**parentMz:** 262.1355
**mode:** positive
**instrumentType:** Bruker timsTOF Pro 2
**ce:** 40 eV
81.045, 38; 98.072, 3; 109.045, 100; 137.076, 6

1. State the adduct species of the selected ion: [M+H]+
2. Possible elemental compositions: C16H20ClN (-0.8 ppm), C14H16FN3O (+1.9 ppm), C11H17F2N3O2 (-2.5 ppm), C17H15N3 (+6.2 ppm), C14H19N3S (-6.7 ppm); 12 CHNOPSFCl formulas within 10 ppm
3. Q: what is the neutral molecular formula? C14H16FN3O
4. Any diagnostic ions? 109.045 = fluorobenzyl
5. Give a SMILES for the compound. C(C)C(C(=O)NCc1ncc[nH]1)c1ccc(F)cc1
